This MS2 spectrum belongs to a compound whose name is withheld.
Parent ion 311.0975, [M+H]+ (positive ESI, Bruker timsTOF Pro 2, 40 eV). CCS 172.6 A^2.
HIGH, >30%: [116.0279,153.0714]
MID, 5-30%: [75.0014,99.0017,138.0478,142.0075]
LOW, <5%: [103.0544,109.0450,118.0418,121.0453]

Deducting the [M+H]+ adduct from the precursor gives 311.0975 - 1.0073 = 310.0902 Da.
59 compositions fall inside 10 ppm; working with C13H15FN4O2S (+0.8 ppm; RDBE 8).
The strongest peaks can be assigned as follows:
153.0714 C9H10FO+, loss of C4H6N4OS
142.0075 C4H4N3OS+, loss of C9H12FNO
116.0279 C3H6N3S+, loss of C10H10FNO2
103.0544 C8H7+, loss of C5H9FN4O2S
All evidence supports C13H15FN4O2S with the connectivity COc1ccc(C(C)NC(=O)Nc2nnc(C)s2)cc1F.
